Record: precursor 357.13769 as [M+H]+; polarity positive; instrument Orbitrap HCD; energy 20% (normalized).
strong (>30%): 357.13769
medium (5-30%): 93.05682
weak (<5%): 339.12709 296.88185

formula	C18H20N4O2S
smiles	CCCc1cnc2c(c1SCc1ccccn1)c(=O)n(C)c(=O)n2C
